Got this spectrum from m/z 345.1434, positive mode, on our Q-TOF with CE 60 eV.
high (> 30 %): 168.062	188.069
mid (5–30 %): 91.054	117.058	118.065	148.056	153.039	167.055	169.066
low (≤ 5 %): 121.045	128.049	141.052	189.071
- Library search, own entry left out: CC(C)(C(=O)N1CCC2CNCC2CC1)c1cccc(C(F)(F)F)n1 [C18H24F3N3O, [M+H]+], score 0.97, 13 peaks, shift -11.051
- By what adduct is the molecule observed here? [M+H]+
- Candidate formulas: C16H19F3N2O3 (+3.9 ppm), C21H22ClFO (+5.2 ppm), C19H18F2N2O2 (+7.2 ppm); 71 CHNOPSFCl formulas within 10 ppm
- Elemental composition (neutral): C16H19F3N2O3
- Major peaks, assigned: 188.069 C9H9F3N+; 168.062 C9H8F2N+; 148.056 C9H7FN+; 118.065 C8H8N+; 117.058 C8H7N+
- Functional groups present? carboxylic acid, amide, pyridine, piperidine, trifluoromethyl
- Structure, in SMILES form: CC(C)(C(=O)N1CCCC(C(=O)O)C1)c1cccc(C(F)(F)F)n1
